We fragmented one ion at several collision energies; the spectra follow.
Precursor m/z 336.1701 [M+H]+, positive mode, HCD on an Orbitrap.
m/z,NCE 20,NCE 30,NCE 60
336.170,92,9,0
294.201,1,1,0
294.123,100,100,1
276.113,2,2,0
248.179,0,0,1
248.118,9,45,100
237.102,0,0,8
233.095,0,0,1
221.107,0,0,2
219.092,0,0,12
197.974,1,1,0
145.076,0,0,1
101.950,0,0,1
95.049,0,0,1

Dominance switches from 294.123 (C17H16N3O2+) to 248.118 (C16H14N3+) across the collision energy range.
Best-fit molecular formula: C20H21N3O2
Putative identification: isopropyl [(6-methyl-4-phenyl-2-quinazolinyl)amino]acetate
What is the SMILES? Cc1ccc2nc(NCC(=O)OC(C)C)nc(-c3ccccc3)c2c1
